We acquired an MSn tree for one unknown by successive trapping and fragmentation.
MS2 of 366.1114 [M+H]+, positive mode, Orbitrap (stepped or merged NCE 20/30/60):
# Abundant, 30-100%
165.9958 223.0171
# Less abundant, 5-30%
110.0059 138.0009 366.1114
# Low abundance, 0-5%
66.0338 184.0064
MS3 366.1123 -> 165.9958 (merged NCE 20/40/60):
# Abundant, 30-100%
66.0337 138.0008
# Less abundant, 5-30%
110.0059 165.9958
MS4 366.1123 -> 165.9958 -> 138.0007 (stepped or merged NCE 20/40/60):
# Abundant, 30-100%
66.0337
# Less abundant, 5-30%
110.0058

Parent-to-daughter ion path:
C16H20N3O5S+ -(C9H16N2O3)-> C7H4NO2S+ -(CO)-> C6H4NOS+
- Determine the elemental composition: C16H19N3O5S
- Connectivity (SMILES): COC(=O)C1CCN(C(=O)c2cc3c(=O)n(C)c(=O)n(C)c3s2)CC1
- Assigned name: methyl 1-(1,3-dimethyl-2,4-dioxo-1,2,3,4-tetrahydrothieno[2,3-d]pyrimidine-6-carbonyl)piperidine-4-carboxylate
